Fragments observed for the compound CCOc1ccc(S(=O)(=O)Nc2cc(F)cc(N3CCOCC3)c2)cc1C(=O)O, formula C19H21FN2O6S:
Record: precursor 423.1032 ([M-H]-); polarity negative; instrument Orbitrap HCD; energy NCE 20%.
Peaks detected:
medium (5-30%): 168.9958 [C7H5O3S-] / 194.0861 / 258.0476 [C10H11FN2O3S-] / 291.0619 / 423.1041 [C19H20FN2O6S-] | strong (above 30% of base peak): 195.0933 / 335.0871 [C16H16FN2O3S-] / 351.0818 [C16H16FN2O4S-] / 379.1133 [C18H20FN2O4S-]
